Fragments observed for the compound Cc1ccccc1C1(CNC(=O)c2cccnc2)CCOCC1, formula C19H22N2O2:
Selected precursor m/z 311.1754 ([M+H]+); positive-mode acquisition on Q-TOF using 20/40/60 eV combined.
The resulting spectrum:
* 78.0341 -> 14 <C5H4N+>
* 79.0419 -> 35 <C5H5N+>
* 80.0494 -> 11 <C5H6N+>
* 105.0708 -> 21 <C8H9+>
* 106.0295 -> 22 <C6H4NO+>
* 123.0560 -> 25 <C6H7N2O+>
* 143.0861 -> 7 <C11H11+>
* 311.1757 -> 100 <C19H23N2O2+>
